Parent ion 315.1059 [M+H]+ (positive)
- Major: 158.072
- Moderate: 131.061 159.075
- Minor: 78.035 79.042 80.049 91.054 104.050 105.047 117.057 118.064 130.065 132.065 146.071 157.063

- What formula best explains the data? C16H12F2N4O
- Predicted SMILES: O=C(Cn1nccc1-c1ccncc1)Nc1ccc(F)c(F)c1
- Instrument: Bruker timsTOF Pro 2
- CE: 60 eV
- CCS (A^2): 181.1
